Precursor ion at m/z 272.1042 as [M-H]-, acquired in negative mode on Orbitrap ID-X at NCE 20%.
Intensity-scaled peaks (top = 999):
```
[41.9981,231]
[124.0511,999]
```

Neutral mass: 273.1113. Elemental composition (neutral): C14H15N3O3. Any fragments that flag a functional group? 41.9981 = cyanate. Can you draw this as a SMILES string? Cn1nccc1C(=O)NCC(C(=O)O)c1ccccc1.
